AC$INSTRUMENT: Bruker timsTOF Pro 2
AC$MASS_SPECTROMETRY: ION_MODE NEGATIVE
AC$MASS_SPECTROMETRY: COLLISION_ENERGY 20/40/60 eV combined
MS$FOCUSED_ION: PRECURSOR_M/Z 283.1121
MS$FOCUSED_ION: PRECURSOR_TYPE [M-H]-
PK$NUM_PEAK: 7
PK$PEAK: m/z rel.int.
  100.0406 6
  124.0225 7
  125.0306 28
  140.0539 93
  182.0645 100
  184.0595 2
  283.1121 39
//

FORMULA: C13H20N2O3S
SMILES: C(C)(C)(C)c1csc(C2CN(CC(=O)O)CCO2)n1
